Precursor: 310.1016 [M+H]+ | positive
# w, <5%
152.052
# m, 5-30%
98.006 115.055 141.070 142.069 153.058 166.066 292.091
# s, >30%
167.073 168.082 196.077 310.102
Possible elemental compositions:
C17H15N3OS (+2.4 ppm), C13H15N3O6 (-5.7 ppm), C8H18F3N3O4S (-8.7 ppm); 47 CHNOPSFCl formulas within 10 ppm
Which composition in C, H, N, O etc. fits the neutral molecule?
C17H15N3OS
Neutral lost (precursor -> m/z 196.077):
C4H6N2S
Identify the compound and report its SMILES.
Cc1ccc(-c2cncc(C(=O)NCc3cscn3)c2)cc1
Which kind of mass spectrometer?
Bruker timsTOF Pro 2
CE:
20/40/60 eV combined
CCS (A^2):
181.3
